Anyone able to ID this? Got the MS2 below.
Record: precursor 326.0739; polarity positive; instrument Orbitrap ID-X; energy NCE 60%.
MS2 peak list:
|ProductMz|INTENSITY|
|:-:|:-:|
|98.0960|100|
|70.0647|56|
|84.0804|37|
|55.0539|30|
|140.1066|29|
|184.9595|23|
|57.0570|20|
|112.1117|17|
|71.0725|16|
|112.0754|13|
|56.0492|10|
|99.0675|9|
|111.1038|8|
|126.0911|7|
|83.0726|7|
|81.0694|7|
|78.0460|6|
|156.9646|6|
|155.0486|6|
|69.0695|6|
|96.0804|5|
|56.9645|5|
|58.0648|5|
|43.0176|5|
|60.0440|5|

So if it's [M+H]+, the molecule itself is 326.0739 - 1.0073 = 325.0666 Da.
Allowing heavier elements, C15H20BrNO2 fits at -3.4 ppm (RDBE 6).
Fragments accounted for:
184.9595 C7H6BrO+, loss of C8H15NO
140.1066 C8H14NO+, loss of C7H7BrO
98.0960 C6H12N+, loss of C9H9BrO2
84.0804 C5H10N+, loss of C10H11BrO2; tetrahydropyridinium (piperidine type)
70.0647 C4H8N+, loss of C11H13BrO2
57.0570 C3H7N+, loss of C12H14BrO2
55.0539 C4H7+, loss of C11H14BrNO2
For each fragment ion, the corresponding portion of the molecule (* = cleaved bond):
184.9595 *COc1ccc(Br)cc1
140.1066 *C(=O)N1C(C)CCCC1C
The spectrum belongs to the C15H20BrNO2 compound CC1CCCC(C)N1C(=O)COc1ccc(Br)cc1.
